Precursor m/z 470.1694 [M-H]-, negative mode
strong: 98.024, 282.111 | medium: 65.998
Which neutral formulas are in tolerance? C17H34ClF3NO6P (+0.5 ppm), C25H24F3N3O3 (-0.6 ppm), C25H27ClF5N (+3.1 ppm), C18H29F4N5OS2 (+3.6 ppm), C22H33NO6S2 (+3.7 ppm); 126 CHNOPSFCl formulas within 5 ppm
Q: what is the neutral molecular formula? C25H24F3N3O3
Ion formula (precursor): C25H23F3N3O3-
Class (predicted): Quinolines and derivatives / Phenylquinolines
Give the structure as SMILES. n1cccc(C2C(C(=O)OC)=C(N)N(c3cccc(C(F)(F)F)c3)C3=C2C(=O)CC(C)(C)C3)c1
MS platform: Orbitrap ID-X
CE: NCE 20
